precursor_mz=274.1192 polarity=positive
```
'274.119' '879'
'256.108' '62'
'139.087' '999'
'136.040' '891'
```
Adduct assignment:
[M+H]+
What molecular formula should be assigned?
C14H15N3O3
Determine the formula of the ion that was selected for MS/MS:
C14H16N3O3+
Peak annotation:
256.108 C14H14N3O2+, 139.087 C7H11N2O+, 136.040 C7H6NO2+
Functional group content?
amide; methoxy; pyridine
Candidate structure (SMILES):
COc1ccc(C)nc1NC(=O)c1ccc(C)[nH]c1=O
Proper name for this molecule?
N-(3-methoxy-6-methylpyridin-2-yl)-6-methyl-2-oxo-1,2-dihydropyridine-3-carboxamide
Which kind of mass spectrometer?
Bruker timsTOF Pro 2
CE:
20 eV
Collision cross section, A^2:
157.4
